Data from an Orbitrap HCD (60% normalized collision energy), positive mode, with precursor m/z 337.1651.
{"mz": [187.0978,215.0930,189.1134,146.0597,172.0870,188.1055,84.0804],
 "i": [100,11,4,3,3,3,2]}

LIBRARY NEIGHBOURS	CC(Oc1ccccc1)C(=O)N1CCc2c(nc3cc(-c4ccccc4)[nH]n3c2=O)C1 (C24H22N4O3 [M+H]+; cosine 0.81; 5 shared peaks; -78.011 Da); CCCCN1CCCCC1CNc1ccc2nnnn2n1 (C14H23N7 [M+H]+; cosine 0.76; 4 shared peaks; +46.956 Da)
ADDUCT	[M+H]+
CANDIDATE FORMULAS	C16H26F2O3S (+2.2 ppm), C19H20N4O2 (-2.4 ppm), C13H25ClN4O4 (+4.1 ppm); 22 CHNOPSFCl formulas within 5 ppm
FORMULA	C19H20N4O2
FRAGMENTS	215.0930 C11H11N4O+; 189.1134 C10H13N4+; 187.0978 C10H11N4+; 146.0597 C9H8NO+
SMILES	CCOc1ccccc1C(=O)NCc1cc(-c2ccncc2)nn1C
